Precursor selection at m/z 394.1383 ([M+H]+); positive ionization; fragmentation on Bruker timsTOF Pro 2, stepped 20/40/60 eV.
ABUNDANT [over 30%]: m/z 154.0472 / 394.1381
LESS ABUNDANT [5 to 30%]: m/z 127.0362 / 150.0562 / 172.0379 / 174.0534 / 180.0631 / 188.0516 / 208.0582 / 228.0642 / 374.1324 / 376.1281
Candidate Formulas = C19H18F3N3O3 (+2.5 ppm), C17H15N9O3 (+3.1 ppm), C15H25FN3O4PS (+5.8 ppm), C22H15N7O (-7.1 ppm), C19H24ClN3O2S (+8.3 ppm); 140 CHNOPSFCl formulas within 10 ppm
Formula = C19H18F3N3O3
Fragments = 376.1281 C19H17F3N3O2+; 374.1324 C19H18F2N3O3+; 228.0642 C11H9F3NO+; 174.0534 C8H7F3N+; 172.0379 C8H5F3N+
Smiles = C1CCCc2noc(C(=O)NC3CCN(c4ccccc4C(F)(F)F)C3=O)c21
